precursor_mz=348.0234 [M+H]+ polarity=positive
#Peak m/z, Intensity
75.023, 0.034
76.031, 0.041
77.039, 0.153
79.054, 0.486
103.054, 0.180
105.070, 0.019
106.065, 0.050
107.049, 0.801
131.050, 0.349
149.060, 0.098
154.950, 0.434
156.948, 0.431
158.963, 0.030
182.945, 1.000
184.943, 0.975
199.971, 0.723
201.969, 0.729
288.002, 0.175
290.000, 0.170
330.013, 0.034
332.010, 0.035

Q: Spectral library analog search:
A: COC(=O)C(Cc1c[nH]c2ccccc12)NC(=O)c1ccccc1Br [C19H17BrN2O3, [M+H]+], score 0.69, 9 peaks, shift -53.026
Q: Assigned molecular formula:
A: C16H14BrNO3
Q: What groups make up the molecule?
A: carboxylic acid, amide, benzene ring, aryl bromide
Q: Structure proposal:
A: O=C(O)CC(NC(=O)c1ccccc1Br)c1ccccc1
Q: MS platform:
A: Bruker timsTOF Pro 2
Q: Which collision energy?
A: stepped 20/40/60 eV
Q: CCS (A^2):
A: 165.9
